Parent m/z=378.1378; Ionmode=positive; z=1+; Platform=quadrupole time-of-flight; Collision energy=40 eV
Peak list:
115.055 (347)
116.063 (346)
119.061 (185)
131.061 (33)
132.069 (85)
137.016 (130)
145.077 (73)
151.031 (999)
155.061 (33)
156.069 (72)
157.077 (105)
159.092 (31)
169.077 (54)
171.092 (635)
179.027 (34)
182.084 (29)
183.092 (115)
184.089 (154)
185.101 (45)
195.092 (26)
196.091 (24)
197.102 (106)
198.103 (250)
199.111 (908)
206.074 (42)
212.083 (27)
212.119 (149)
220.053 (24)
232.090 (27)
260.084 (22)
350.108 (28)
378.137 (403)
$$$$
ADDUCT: [M+H]+
PRECURSOR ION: C22H21ClN3O+
FORMULA: C22H20ClN3O
SMILES: O=C(N1CC=C(c2ccnc3[nH]ccc23)CC1)C1(c2cccc(Cl)c2)CC1
NAME: 1-[1-(3-chlorophenyl)cyclopropanecarbonyl]-4-{1H-pyrrolo[2,3-b]pyridin-4-yl}-1,2,3,6-tetrahydropyridine
